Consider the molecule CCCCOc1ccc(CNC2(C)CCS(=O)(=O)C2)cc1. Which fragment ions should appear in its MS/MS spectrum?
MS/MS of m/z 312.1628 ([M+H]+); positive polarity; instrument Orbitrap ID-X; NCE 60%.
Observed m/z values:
107.0487	999	C7H7O+
57.0696	60	C4H9+
95.0488	55	C6H7O+
79.0539	27	C6H7+
